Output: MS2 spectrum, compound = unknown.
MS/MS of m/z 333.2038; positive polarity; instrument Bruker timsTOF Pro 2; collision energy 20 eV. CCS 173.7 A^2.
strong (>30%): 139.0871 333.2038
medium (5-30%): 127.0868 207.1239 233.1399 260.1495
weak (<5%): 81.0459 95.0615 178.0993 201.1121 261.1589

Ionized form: [M+H]+. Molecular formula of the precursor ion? C16H25N6O2+. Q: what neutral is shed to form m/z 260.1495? C3H7NO. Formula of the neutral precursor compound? C16H24N6O2. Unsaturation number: 8. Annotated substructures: lactam, methoxy, secondary amine, pyrazole. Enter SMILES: O=C1CC(NCc2cnn(CCOC)c2)C(c2ccnn2C)N1C.
